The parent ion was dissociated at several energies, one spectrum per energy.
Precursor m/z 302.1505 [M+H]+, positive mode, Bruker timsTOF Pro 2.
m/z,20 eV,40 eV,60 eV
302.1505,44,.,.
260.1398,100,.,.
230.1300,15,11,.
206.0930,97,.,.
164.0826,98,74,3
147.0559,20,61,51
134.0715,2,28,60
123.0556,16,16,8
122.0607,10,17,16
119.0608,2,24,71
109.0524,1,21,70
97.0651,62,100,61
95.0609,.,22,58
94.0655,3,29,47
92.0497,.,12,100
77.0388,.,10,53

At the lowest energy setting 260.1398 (C14H18N3O2+) is the base peak; at the highest, 92.0497 (C6H6N+) is.
Main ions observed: 260.1398 C14H18N3O2+, 230.1300 C13H16N3O+, 206.0930 C10H12N3O2+, 164.0826 C8H10N3O+, 147.0559 C8H7N2O+, 122.0607 C7H8NO+, 109.0524 C6H7NO+, 97.0651 C6H9O+. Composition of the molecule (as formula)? C16H19N3O3. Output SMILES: Cc1nc(COc2ccc(NC(=O)C3CC3(C)C)cc2)no1.
